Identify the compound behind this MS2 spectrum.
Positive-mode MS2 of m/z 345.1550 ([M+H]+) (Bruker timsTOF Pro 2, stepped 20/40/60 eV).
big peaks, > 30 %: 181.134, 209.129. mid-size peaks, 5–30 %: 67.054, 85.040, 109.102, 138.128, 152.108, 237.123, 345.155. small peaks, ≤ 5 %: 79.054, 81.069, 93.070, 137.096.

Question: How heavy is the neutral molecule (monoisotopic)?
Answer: 344.1485
Question: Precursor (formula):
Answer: C17H21N4O4+
Question: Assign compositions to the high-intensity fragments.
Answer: 209.129 C11H17N2O2+; 181.134 C10H17N2O+; 138.128 C9H16N+
Question: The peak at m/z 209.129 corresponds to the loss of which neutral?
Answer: C6H4N2O2
Question: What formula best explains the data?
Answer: C17H20N4O4
Question: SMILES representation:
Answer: O=C1NC2(CCCCCCC2)C(=O)N1Cc1nc(-c2ccoc2)no1
